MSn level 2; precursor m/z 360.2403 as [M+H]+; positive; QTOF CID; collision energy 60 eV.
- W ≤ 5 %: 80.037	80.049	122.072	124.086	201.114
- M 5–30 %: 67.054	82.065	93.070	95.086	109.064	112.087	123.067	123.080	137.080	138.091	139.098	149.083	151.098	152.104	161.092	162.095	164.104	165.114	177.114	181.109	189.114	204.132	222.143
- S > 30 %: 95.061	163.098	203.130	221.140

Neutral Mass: 359.2321
Precursor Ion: C19H30N5O2+
Formula: C19H29N5O2
Smiles: C1=C(CC(=O)NCC2CC(O)CN2c2cc(N(C)C)ncn2)CCCC1
